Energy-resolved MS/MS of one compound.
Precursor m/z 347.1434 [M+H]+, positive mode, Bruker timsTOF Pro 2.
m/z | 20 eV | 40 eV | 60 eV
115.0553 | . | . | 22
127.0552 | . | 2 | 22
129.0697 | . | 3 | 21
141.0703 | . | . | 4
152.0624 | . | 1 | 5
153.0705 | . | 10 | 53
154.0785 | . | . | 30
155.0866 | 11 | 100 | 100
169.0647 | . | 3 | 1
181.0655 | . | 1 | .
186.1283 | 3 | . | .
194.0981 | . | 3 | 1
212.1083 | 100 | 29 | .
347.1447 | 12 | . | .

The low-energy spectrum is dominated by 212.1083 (C14H14NO+), the high-energy spectrum by 155.0866 (C12H11+).
Fragments	212.1083 C14H14NO+; 155.0866 C12H11+; 154.0785 C12H10+; 153.0705 C12H9+; 129.0697 C10H9+; 127.0552 C10H7+
Formula	C18H22N2O3S
Smiles	c1(CCN(C)C(=O)NC2CCS(=O)(=O)C2)cccc2ccccc12
